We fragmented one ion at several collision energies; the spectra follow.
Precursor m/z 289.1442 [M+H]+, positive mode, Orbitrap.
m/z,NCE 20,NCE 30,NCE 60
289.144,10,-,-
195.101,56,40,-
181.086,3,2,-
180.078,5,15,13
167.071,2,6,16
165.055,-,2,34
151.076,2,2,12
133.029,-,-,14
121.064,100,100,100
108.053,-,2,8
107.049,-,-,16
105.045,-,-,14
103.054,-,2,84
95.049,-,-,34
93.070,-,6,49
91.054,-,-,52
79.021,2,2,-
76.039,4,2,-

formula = C17H20O4
np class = Shikimates and Phenylpropanoids / Stilbenoids
smiles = c1cccc(O)c1CCc1cc(OC)c(OC)c(OC)c1
name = Batatasin V
